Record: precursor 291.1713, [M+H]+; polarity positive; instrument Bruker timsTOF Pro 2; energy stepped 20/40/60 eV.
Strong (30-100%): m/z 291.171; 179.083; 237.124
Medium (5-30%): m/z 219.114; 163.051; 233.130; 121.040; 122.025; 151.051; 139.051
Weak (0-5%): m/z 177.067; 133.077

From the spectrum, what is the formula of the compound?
C16H22N2O3
Candidate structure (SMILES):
CC1CN(c2ccc(C(=O)OC3CCC3)cn2)CC(C)O1
What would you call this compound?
cyclobutyl 6-(2,6-dimethylmorpholin-4-yl)pyridine-3-carboxylate
